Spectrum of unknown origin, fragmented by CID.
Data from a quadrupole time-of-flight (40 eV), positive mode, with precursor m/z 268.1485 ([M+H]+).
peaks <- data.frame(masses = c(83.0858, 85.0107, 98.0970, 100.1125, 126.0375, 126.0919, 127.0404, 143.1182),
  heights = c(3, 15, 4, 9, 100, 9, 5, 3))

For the [M+H]+ case the neutral comes to 268.1485 - 1.0073 = 267.1412 Da.
Considering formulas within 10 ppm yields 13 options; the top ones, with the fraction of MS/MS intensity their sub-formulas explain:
C10H22FN3O2S -1.7 ppm, 29%
C13H21N3OS +2.6 ppm, 97%
C11H26NO2PS -3.6 ppm, 27%
C11H23FNO3P +4.7 ppm, 20%
Chosen: C13H21N3OS. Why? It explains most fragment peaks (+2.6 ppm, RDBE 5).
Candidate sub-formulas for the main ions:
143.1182 C7H15N2O+, loss of C6H7NS
126.0919 C7H12NO+, loss of C6H10N2S
126.0375 C6H8NS+, loss of C7H14N2O
100.1125 C6H14N+, loss of C7H8N2OS
98.0970 C6H12N+, loss of C7H10N2OS
83.0858 C6H11+, loss of C7H11N3OS
Portions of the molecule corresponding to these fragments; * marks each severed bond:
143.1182 *NC(=O)N1CCCCCC1
126.0919 *C(=O)N1CCCCCC1
126.0375 *C(C)c1csc(C)n1
100.1125 *N1CCCCCC1
Result: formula C13H21N3OS, SMILES Cc1nc(C(C)NC(=O)N2CCCCCC2)cs1
